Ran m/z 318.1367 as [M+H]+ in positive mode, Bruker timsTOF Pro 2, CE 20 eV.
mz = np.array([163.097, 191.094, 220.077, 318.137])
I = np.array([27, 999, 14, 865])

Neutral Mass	317.1288
Candidate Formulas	C15H16FN5O2 (+2.0 ppm), C10H17ClFN9 (+4.7 ppm), C7H21ClFN9S (-6.0 ppm); 43 CHNOPSFCl formulas within 10 ppm
Formula	C15H16FN5O2
Rdbe	10
Smiles	c1nc2n(n1)C(C)C(C(=O)Nc1ccc(O)cc1F)=C(C)N2C
